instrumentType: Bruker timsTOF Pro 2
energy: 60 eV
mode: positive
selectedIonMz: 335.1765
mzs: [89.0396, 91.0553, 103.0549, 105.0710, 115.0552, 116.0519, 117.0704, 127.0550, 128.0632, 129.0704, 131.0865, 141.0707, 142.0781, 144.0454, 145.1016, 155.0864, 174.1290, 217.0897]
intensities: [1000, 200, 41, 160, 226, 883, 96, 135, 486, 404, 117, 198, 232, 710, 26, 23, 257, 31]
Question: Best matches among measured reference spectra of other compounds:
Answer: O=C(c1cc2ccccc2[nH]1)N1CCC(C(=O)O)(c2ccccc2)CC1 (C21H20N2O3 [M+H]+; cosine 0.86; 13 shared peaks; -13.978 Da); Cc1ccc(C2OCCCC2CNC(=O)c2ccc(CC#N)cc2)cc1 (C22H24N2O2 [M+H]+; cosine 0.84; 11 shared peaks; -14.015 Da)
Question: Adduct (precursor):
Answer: [M+H]+
Question: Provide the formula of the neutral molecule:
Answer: C21H22N2O2
Question: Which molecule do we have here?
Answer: {2-[1-(1H-indole-2-carbonyl)piperidin-4-yl]phenyl}methanol
Question: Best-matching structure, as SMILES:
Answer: O=C(c1cc2ccccc2[nH]1)N1CCC(c2ccccc2CO)CC1
